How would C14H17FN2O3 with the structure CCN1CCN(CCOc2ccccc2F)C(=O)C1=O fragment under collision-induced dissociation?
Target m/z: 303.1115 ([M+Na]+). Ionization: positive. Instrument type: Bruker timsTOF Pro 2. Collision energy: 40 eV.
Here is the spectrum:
-----
peak 65.0370 14
peak 80.0476 14
peak 91.0552 13
peak 92.0553 10
peak 122.0837 100
peak 135.0533 56
peak 136.0830 21
peak 140.1070 14
peak 141.0551 12
peak 148.0878 90
peak 150.1003 10
peak 150.1033 23
peak 150.1063 13
peak 168.0941 16
peak 191.0735 19
peak 191.0795 74
peak 191.0858 15
peak 239.0921 22
peak 303.1132 20
-----
